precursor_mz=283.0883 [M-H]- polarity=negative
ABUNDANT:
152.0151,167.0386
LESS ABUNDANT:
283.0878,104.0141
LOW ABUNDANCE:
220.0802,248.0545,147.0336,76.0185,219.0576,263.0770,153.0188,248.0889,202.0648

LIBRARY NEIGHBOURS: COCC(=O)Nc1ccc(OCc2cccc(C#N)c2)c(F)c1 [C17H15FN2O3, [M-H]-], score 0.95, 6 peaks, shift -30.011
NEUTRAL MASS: 284.0961
CANDIDATE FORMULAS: C16H13FN2O2 (-1.9 ppm), C13H14F2N2O3 (-5.9 ppm), C8H14F2N4O5 (+8.3 ppm); 33 CHNOPSFCl formulas within 10 ppm
FORMULA: C16H13FN2O2
RDBE: 11
GROUPS: amide; nitrile; benzene ring; aryl fluoride
SMILES: CC(=O)Nc1ccc(OCc2cccc(C#N)c2)c(F)c1
INSTRUMENT: Bruker timsTOF Pro 2
COLLISION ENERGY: stepped 20/40/60 eV
CCS: 185.0
